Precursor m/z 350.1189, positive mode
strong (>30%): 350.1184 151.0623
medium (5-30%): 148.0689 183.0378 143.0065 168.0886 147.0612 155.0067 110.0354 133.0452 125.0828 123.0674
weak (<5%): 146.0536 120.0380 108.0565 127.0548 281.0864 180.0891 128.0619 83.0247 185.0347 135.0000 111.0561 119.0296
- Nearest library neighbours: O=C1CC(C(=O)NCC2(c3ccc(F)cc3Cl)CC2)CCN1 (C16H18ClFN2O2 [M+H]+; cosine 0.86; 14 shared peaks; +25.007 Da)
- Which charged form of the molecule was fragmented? [M+H]+
- Assigned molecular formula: C16H17ClFN5O
- MS2 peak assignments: 183.0378 C10H9ClF+, 168.0886 C6H10N5O+, 151.0623 C6H7N4O+, 148.0689 C10H9F+, 143.0065 C7H5ClF+
- Unsaturation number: 10
- Structure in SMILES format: c1c(F)ccc(C2(CNC(=O)N3CCn4ncnc4C3)CC2)c1Cl
- Instrument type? Bruker timsTOF Pro 2
- Energy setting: stepped 20/40/60 eV
- Collision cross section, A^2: 176.0
